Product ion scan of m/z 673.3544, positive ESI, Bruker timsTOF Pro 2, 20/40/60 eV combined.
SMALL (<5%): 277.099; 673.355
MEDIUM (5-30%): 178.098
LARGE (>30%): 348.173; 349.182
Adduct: [2M+Na]+
Formula: C16H27N3O2S
Precursor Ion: C32H54N6NaO4S2+
Fragments: 178.098 C9H12N3O+
Smiles: O=C(NC1CCC(C(=O)N2CCSCC2)CC1)N1CCCC1
